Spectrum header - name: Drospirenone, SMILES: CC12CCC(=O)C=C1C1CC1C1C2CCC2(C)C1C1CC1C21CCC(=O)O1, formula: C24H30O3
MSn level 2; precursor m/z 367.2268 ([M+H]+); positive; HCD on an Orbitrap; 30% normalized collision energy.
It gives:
Peak m/z:
83.049, 93.070, 97.064, 105.069, 111.044, 123.080, 131.085, 135.080, 143.085, 149.096, 157.101, 159.116, 171.117, 177.091, 197.132, 367.227
rel_int:
19, 12, 100, 12, 12, 12, 14, 12, 13, 16, 14, 12, 20, 14, 13, 22
assignment:
C5H7O+, C7H9+, C6H9O+, C8H9+, C6H7O2+, C8H11O+, C10H11+, C9H11O+, C11H11+, C10H13O+, C12H13+, C12H15+, C13H15+, C11H13O2+, C15H17+, C24H31O3+
